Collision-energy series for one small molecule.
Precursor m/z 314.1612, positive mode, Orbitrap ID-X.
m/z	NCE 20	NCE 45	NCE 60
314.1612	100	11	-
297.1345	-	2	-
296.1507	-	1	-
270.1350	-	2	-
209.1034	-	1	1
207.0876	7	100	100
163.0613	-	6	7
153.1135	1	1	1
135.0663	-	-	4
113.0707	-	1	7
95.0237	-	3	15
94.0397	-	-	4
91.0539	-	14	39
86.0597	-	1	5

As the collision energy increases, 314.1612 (C16H20N5O2+) gives way to 207.0876 (C9H11N4O2+) as the dominant ion.
{"adduct": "[M+H]+", "fragments": "207.0876 C9H11N4O2+, 91.0539 C7H7+", "formula": "C16H19N5O2", "name": "4-AMINO-N-BENZYL-2-(MORPHOLIN-4-YL)PYRIMIDINE-5-CARBOXAMIDE", "smiles": "Nc1nc(N2CCOCC2)ncc1C(=O)NCc1ccccc1"}
